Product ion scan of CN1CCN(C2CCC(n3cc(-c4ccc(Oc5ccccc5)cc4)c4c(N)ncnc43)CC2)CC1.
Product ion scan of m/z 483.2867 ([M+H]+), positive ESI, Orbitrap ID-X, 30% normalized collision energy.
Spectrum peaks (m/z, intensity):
181.1700 [1000][C11H21N2+]  196.1121 [88]  383.1866 [546][C24H23N4O+]  483.2864 [35][C29H35N6O+]
